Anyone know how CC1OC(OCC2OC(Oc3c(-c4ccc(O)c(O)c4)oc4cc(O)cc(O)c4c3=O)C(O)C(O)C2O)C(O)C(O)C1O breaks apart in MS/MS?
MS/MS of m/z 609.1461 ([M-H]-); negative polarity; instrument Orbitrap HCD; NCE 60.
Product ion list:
strong (>30%): 271.0235 300.0261 255.0287
medium (5-30%): 151.0027 243.0287 301.0344 178.9977
weak (<5%): 163.0029 254.0209 227.0338 121.0288 107.0133
